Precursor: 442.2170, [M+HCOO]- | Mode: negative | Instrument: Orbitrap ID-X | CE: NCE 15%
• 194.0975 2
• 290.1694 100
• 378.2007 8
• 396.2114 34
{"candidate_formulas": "C23H31N3OS (0.0 ppm), C21H33FNO3P (+1.5 ppm), C21H36NO2PS (-4.1 ppm), C28H28FN (-4.5 ppm), C22H36ClNOS (-4.6 ppm); 29 CHNOPSFCl formulas within 5 ppm", "formula": "C23H31N3OS", "fragments": "396.2114 C23H30N3OS-, 378.2007 C23H28N3S-, 290.1694 C16H24N3S-", "neutral_losses": "CH2O2 (formic acid from the adduct) to 396.2114", "smiles": "CN(C)C1CCCCC1NC(=S)NC(c1ccccc1)C(O)c1ccccc1"}
